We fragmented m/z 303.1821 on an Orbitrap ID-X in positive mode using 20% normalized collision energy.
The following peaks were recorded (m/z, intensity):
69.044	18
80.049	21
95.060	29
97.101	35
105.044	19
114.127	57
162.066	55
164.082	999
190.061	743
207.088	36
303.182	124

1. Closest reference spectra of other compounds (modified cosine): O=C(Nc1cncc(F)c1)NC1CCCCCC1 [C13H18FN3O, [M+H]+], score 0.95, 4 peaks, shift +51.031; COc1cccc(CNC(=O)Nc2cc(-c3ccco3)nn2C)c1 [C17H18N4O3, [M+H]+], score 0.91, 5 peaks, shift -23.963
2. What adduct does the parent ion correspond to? [M+H]+
3. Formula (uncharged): C16H22N4O2
4. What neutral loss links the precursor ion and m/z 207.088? C7H12
5. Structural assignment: Cc1nc(Cn2cccc2C(=O)NC2CCCCCC2)no1
6. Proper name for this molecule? N-cycloheptyl-1-[(5-methyl-1,2,4-oxadiazol-3-yl)methyl]-1H-pyrrole-2-carboxamide
